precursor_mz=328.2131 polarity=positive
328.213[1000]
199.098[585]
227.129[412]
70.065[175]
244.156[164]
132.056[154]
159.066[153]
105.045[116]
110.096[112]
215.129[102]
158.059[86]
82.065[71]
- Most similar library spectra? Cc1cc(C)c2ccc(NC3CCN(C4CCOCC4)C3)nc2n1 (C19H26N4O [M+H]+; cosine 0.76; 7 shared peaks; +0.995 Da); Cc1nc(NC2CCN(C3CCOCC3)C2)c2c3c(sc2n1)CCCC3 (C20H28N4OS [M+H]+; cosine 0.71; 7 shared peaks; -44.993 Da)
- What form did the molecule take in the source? [M+H]+
- Theoretical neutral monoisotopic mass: 327.2059
- What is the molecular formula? C18H25N5O
- Product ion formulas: 244.156 C13H18N5+; 227.129 C13H15N4+; 199.098 C11H11N4+; 132.056 C7H6N3+; 70.065 C4H8N+
- Best-matching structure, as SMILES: C1CC(N2CCC(Nc3nccn4nc(C5CC5)cc34)C2)CCO1
- Compound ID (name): N-{2-cyclopropylpyrazolo[1,5-a]pyrazin-4-yl}-1-(oxan-4-yl)pyrrolidin-3-amine
- Instrument: Orbitrap ID-X, MSn scans merged into one pseudo-MS2
- Energy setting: merged NCE 20/40/45/60
